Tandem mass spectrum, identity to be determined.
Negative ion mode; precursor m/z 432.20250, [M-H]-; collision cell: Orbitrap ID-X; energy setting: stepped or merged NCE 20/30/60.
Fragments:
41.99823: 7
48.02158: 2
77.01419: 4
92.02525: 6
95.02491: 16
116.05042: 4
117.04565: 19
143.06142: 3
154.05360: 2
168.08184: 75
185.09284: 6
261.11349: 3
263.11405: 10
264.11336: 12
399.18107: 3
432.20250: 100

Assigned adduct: [M-H]-. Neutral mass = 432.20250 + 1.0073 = 433.2098 Da.
The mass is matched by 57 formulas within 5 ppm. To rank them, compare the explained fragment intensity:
C24H27N5O3 -3.7 ppm, 100%
C19H28ClN9O -1.7 ppm, 97%
C18H28N9O2P -1.3 ppm, 96%
C20H31F3N3O2P -1.9 ppm, 95%
Consensus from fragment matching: C24H27N5O3 (-3.7 ppm error, RDBE 14).
Interpreting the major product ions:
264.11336 C16H14N3O-, loss of C8H12N2O2
263.11405 C12H15N4O3-, loss of C12H11N
185.09284 C8H13N2O3-, loss of C16H13N3
168.08184 C12H10N-, loss of C12H16N4O3
92.02525 C4H2N3-, loss of C20H24N2O3
77.01419 C4HN2-, loss of C20H25N3O3
41.99823 CNO-, loss of C23H26N4O2; cyanate
Conclusion: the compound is O=C(CCCCCCNC(=O)c1cnc(N(c2ccccc2)c2ccccc2)nc1)NO, formula C24H27N5O3.
